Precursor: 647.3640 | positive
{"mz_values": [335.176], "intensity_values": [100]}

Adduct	[2M+Na]+
Neutral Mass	312.1871
Formula	C16H28N2O2S
Precursor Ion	C32H56N4NaO4S2+
Fragments	335.176 C16H28N2NaO2S+
Instrument	Bruker timsTOF Pro 2
Collision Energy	20/40/60 eV combined
Ccs	256.0
